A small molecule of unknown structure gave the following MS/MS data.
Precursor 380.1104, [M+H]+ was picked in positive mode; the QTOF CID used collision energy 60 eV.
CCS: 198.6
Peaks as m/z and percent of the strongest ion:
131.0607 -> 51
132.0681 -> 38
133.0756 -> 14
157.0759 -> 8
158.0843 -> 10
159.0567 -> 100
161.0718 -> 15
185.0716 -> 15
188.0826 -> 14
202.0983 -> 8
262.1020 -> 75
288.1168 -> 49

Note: [M+H]+ assumed; M = 380.1104 - 1.0073 = 379.1031 Da.
132 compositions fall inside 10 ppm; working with C17H21N3O3S2 (+1.8 ppm; RDBE 9).
Key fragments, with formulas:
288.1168 C15H18N3OS+, loss of C2H4O2S
262.1020 C13H16N3OS+, loss of C4H6O2S
188.0826 C10H10N3O+, loss of C7H12O2S2
185.0716 C11H9N2O+, loss of C6H13NO2S2
161.0718 C9H9N2O+, loss of C8H13NO2S2
159.0567 C9H7N2O+, loss of C8H15NO2S2
133.0756 C8H9N2+, loss of C9H13NO3S2
132.0681 C8H8N2+, loss of C9H14NO3S2
131.0607 C8H7N2+, loss of C9H15NO3S2
Putative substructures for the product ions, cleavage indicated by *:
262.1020 *n1c(C)nc2cc(C(=O)N3CCSCC3)ccc21
161.0718 *C(=O)c1ccc2c(c1)nc(C)n2*
159.0567 *C(=O)c1ccc2c(c1)nc(C)n2*
133.0756 *c1ccc2c(c1)nc(C)n2*
The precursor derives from 3-[2-methyl-5-(thiomorpholine-4-carbonyl)-1H-1,3-benzodiazol-1-yl]-1lambda6-thiolane-1,1-dione (C17H21N3O3S2), SMILES Cc1nc2cc(C(=O)N3CCSCC3)ccc2n1C1CCS(=O)(=O)C1.
